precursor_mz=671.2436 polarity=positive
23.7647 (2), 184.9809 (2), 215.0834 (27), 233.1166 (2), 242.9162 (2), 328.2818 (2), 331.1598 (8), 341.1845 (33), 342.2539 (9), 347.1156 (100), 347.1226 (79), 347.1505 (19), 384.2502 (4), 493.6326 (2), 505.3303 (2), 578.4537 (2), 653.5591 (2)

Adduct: [2M+Na]+
Neutral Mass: 324.1274
Formula: C19H17FN2O2
Groups: amide, alcohol, nitrile, benzene ring, pyrrolidine, aryl fluoride
Smiles: N#CCc1cccc(C(=O)N2CC(O)CC2c2cccc(F)c2)c1
Instrument: Bruker timsTOF Pro 2
Collision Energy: 60 eV
Ccs: 240.4
